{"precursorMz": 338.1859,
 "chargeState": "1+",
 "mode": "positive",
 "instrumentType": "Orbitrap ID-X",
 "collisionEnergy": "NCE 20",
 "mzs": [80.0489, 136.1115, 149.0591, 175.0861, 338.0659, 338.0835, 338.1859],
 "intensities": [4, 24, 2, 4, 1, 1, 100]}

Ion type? [M+H]+. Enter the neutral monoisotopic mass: 337.1790. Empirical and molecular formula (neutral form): C20H23N3O2. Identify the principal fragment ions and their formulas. 175.0861 C10H11N2O+; 136.1115 C9H14N+; 80.0489 C5H6N+. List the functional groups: amide, benzene ring, pyridine. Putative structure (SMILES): Cc1cc(=O)[nH]c2cc(NC(=O)C(CC(C)C)n3cccc3)ccc12.
